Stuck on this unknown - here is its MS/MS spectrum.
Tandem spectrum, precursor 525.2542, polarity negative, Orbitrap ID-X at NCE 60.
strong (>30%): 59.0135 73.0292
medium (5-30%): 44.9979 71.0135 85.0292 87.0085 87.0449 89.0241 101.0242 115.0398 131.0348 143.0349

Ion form [M+HCOO]-; neutral M computed as 525.2542 - 44.9982 = 480.2560.
5 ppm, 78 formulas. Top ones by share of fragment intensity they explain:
C27H42ClO3P 0.0 ppm, 100%
C28H42Cl2O2 -0.4 ppm, 100%
C19H32N10O5 +0.6 ppm, 100%
C22H40O11 -2.2 ppm, 100%
Equal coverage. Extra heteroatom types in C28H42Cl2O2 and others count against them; C22H40O11 stands (-2.2 ppm, RDBE 3).
Assigned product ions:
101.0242 C4H5O3-, loss of C19H36O10
73.0292 C3H5O2-, loss of C20H36O11
71.0135 C3H3O2-, loss of C20H38O11
59.0135 C2H3O2-, loss of C21H38O11; acetate or sugar cross-ring ion
44.9979 CHO2-, loss of C22H40O11
Superclass/class: Fatty Acyls / Fatty acyl glycosides
Assigned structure CC(=CCCC(C)(C)O)CCOC1OC(COC2OC(C)C(O)C(O)C2O)C(O)C(O)C1O; molecular formula C22H40O11.
